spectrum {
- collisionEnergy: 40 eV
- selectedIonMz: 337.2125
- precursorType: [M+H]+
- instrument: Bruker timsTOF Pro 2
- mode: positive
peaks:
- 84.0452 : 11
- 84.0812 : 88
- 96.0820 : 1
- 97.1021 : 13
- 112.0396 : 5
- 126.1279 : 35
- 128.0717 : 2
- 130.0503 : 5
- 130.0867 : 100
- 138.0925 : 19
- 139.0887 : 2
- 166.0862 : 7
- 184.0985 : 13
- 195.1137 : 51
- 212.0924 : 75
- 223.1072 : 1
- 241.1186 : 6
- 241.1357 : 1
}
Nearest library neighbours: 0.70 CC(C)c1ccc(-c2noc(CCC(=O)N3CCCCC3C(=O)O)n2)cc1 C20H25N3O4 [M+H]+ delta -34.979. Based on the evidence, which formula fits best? C18H28N2O4. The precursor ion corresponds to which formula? C18H29N2O4+. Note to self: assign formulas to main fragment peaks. 212.0924 C10H14NO4+, 195.1137 C10H15N2O2+, 130.0867 C6H12NO2+, 126.1279 C8H16N+, 84.0812 C5H10N+. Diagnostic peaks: 84.0812 = tetrahydropyridinium (piperidine type). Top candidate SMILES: O=C(O)C1CCCCN1C(=O)C1CC(=O)N(C2CCCCCC2)C1. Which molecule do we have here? 1-(1-cycloheptyl-5-oxopyrrolidine-3-carbonyl)piperidine-2-carboxylic acid.
